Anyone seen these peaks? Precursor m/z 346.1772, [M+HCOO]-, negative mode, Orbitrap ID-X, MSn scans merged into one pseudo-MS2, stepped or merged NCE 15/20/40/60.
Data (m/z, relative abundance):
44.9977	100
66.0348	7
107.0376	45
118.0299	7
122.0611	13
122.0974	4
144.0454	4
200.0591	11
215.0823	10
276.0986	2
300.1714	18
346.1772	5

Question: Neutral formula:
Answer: C17H23N3O2
Question: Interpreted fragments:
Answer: 300.1714 C17H22N3O2-, 122.0611 C7H8NO-, 107.0376 C6H5NO-
Question: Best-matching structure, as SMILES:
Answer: C(#CCNC(=O)Nc1ccc(OC)cc1)CN1CCCCC1
